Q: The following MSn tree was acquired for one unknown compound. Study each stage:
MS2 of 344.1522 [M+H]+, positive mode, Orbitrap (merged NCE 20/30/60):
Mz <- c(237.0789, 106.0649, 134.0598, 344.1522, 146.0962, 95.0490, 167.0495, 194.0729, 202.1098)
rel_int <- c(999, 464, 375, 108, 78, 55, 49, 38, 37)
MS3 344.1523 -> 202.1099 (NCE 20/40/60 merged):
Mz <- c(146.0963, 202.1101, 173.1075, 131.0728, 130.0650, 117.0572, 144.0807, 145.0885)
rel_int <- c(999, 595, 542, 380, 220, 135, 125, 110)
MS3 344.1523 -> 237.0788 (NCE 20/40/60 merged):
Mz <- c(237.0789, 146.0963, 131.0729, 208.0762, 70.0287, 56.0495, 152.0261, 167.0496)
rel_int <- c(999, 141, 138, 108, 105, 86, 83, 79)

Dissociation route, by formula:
C19H23ClN3O+ -(C7H9N)-> C12H14ClN2O+
FORMULA: C19H22ClN3O
SMILES: Cc1ccc(N2CCN(C(=O)N(C)c3ccccc3)CC2)cc1Cl
